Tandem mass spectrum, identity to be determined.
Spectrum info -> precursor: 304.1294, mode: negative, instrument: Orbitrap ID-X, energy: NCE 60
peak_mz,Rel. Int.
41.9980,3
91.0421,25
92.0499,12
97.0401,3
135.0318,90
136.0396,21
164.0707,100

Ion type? [M-H]-. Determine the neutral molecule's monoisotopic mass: 305.1376. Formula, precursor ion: C15H18N3O4-. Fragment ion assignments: 164.0707 C9H10NO2-; 136.0396 C7H6NO2-; 135.0318 C7H5NO2-; 97.0401 C4H5N2O-; 92.0499 C6H6N-; 91.0421 C6H5N-. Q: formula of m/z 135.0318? C7H5NO2-. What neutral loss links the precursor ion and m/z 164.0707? C6H8N2O2. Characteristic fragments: 41.9980 = cyanate. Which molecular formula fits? C15H19N3O4. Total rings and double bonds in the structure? 8. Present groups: ester, amide, lactam, secondary amine, benzene ring, piperazine. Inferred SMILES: CCOC(=O)c1ccccc1NC(=O)CC1NCCNC1=O.
